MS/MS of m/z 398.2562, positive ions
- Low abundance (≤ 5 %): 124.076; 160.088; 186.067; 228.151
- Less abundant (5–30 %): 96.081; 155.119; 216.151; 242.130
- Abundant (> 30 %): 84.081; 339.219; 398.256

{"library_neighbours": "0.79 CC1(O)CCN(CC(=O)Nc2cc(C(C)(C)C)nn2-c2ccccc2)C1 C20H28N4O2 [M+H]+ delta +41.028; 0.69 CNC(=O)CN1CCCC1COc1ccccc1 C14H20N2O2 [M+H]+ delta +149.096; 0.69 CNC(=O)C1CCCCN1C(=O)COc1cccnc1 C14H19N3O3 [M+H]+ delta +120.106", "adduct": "[M+H]+", "formula": "C22H31N5O2", "groups": "amide; tertiary amine; benzene ring; piperidine; pyrazole", "smiles": "CNC(=O)C1CCCCN1CC(=O)Nc1cc(C(C)(C)C)nn1-c1ccccc1", "instrument": "Bruker timsTOF Pro 2", "collision_energy": "stepped 20/40/60 eV", "ccs": "200.4"}
